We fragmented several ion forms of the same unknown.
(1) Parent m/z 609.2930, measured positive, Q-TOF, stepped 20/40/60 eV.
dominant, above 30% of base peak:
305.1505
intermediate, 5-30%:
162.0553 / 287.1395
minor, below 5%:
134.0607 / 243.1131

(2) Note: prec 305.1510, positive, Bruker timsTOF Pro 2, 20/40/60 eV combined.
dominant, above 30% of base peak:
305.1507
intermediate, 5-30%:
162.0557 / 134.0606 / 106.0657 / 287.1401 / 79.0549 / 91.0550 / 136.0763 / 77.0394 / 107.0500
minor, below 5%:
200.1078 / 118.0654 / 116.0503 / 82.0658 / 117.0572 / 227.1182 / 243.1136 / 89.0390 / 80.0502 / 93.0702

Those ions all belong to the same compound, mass 304.1429 from 609.2930 as [2M+H]+; 304.1437 from 305.1510 as [M+H]+.
- Deduce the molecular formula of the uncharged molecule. C16H20N2O4
- Interpreted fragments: from the [M+H]+ precursor, 287.1401 C16H19N2O3+, 162.0557 C9H8NO2+, 134.0606 C8H8NO+, 106.0657 C7H8N+, 79.0549 C6H7+
- What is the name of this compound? 2-[1-(6-cyclopropyl-2-oxo-1,2-dihydropyridine-4-carbonyl)piperidin-4-yl]acetic acid
- Write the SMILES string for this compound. O=C(O)CC1CCN(C(=O)c2cc(C3CC3)[nH]c(=O)c2)CC1
